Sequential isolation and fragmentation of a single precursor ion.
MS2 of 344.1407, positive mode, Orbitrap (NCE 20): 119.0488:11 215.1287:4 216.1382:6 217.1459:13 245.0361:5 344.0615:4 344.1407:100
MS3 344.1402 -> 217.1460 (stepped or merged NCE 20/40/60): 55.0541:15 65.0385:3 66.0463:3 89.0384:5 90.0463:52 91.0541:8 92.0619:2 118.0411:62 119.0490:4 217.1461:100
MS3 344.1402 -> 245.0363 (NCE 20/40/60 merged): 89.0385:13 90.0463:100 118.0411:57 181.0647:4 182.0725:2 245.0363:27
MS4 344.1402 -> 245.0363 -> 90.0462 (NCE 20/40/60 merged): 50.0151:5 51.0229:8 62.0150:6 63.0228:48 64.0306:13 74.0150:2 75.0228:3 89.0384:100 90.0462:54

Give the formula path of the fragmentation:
C20H23ClNO2+ -(C6H4ClO)-> C14H19NO+
C20H23ClNO2+ -(C6H13N)-> C14H10ClO2+ -(C7H4ClO2)-> C7H6+
Q: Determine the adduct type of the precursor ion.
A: [M+H]+
Q: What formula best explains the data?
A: C20H22ClNO2
Q: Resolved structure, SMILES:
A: CC1CCCCN1C(=O)c1cccc(COc2ccccc2Cl)c1
